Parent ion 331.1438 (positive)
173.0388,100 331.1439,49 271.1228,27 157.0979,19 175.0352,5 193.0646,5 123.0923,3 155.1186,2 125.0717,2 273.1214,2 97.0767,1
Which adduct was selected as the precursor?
[M+H]+
Which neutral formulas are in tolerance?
C13H22N4O4S (+1.1 ppm), C11H24FN2O6P (+2.8 ppm), C9H21F2N6O3P (-4.7 ppm), C8H20F2N8O2S (-9.9 ppm); 59 CHNOPSFCl formulas within 10 ppm
Candidate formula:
C13H22N4O4S
Peak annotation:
271.1228 C11H19N4O2S+; 193.0646 C6H13N2O3S+; 173.0388 C6H9N2O2S+; 157.0979 C7H13N2O2+
Which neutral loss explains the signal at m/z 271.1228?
C2H4O2
Functional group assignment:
amide; methoxy; sulfonamide; piperazine; pyrazole
SMILES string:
N1(S(=O)(=O)c2c(C)nn(C)c2C)CCN(C(=O)COC)CC1
Which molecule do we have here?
2-methoxy-1-{4-[(1,3,5-trimethyl-1H-pyrazol-4-yl)sulfonyl]piperazin-1-yl}ethan-1-one
MS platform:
Bruker timsTOF Pro 2
Collision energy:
20 eV
CCS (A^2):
171.4
